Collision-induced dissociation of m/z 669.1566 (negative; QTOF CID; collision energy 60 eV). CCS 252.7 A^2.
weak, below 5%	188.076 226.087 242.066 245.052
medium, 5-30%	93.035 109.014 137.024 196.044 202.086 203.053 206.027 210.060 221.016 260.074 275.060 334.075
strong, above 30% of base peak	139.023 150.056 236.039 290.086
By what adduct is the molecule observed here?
[2M-H]-
Candidate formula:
C16H17NO5S
Annotated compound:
2-methyl-5-[(N-methyl-1-{4H,6H,7H-thieno[3,2-c]pyran-2-yl}formamido)methyl]furan-3-carboxylic acid
Any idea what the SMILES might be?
Cc1oc(CN(C)C(=O)c2cc3c(s2)CCOC3)cc1C(=O)O
